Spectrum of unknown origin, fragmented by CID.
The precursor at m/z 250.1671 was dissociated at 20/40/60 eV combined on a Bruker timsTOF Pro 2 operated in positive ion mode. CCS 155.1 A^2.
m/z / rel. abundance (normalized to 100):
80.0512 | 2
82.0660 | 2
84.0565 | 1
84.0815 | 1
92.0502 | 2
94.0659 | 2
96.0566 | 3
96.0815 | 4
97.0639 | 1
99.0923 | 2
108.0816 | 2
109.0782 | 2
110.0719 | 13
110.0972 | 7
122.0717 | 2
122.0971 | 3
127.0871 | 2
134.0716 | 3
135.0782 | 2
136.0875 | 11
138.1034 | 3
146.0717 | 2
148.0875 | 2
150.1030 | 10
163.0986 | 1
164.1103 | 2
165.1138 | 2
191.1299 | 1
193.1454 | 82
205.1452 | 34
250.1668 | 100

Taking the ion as [M+H]+, the neutral mass is 250.1671 - 1.0073 = 249.1598 Da.
At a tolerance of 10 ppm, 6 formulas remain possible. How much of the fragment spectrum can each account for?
C9H20FN5O2 -1.1 ppm, 53%
C10H24N3O2P -3.2 ppm, 11%
C12H19N5O +3.5 ppm, 96%
C11H23NO5 +8.8 ppm, 59%
m/z 127.0871 is explained by C12H19N5O as C6H11N2O+; no subformula of C11H23NO5 matches it.
Fragments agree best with C12H19N5O, which has 6 rings plus double bonds and a +3.5 ppm error.
Here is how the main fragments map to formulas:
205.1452 C11H17N4+, loss of formamide (or NH3 + CO) (CH3NO)
193.1454 C10H17N4+, loss of C2H3NO
150.1030 C8H12N3+, loss of C4H8N2O
138.1034 C7H12N3+, loss of C5H8N2O
136.0875 C7H10N3+, loss of C5H10N2O
134.0716 C7H8N3+, loss of C5H12N2O
110.0972 C7H12N+, loss of C5H8N4O
110.0719 C5H8N3+, loss of C7H12N2O
96.0815 C6H10N+, loss of C6H10N4O
Annotated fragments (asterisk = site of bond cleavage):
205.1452 *CCC(*)N1CCCC(c2n[nH]c(C)n2)C1
193.1454 *CC(*)N1CCCC(c2n[nH]c(C)n2)C1
150.1030 *CCCC(C*)c1n[nH]c(C)n1
Output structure Cc1nc(C2CCCN(C3CCNC3=O)C2)n[nH]1, formula C12H19N5O.
